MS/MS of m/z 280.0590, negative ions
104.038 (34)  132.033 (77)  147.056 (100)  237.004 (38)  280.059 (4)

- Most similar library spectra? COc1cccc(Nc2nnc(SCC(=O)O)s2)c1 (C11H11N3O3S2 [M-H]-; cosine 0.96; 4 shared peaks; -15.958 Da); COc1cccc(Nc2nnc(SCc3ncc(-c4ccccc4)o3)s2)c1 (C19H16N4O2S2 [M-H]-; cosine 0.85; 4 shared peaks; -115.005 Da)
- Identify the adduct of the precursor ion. [M-H]-
- Assigned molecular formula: C12H15N3OS2
- Write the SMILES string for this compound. COc1cccc(Nc2nnc(SC(C)C)s2)c1
- Instrument: Bruker timsTOF Pro 2
- Which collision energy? stepped 20/40/60 eV
- CCS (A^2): 168.2
